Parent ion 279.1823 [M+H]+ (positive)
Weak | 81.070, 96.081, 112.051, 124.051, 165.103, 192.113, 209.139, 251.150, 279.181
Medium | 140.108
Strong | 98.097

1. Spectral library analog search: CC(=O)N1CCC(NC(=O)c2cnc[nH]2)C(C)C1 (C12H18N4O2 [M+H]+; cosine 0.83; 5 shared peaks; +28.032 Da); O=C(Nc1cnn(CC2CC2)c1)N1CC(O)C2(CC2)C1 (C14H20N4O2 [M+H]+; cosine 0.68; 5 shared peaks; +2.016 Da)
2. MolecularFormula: C14H22N4O2
3. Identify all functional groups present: amide; piperidine; pyrimidine
4. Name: 1-(4-{[(6-ethoxypyrimidin-4-yl)amino]methyl}piperidin-1-yl)ethan-1-one
5. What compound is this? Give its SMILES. n1cnc(NCC2CCN(C(C)=O)CC2)cc1OCC
6. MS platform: Bruker timsTOF Pro 2
7. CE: 40 eV
8. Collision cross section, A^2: 163.5
